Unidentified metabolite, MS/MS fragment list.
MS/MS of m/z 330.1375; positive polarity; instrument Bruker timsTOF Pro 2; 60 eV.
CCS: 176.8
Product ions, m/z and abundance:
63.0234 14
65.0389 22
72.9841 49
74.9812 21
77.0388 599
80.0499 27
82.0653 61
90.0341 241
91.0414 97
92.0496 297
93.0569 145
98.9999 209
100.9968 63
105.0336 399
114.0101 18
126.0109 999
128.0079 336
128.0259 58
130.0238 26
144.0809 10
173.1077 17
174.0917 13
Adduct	[M+H]+
Neutral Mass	329.1295
Fragments	126.0109 C6H5ClN+, 105.0336 C7H5O+, 93.0569 C6H7N+, 92.0496 C6H6N+, 91.0414 C6H5N+, 90.0341 C6H4N+, 82.0653 C5H8N+, 77.0388 C6H5+
Formula	C18H20ClN3O
Rdbe	10
Smiles	O=C(NC1CCN(Cc2cnccc2Cl)CC1)c1ccccc1
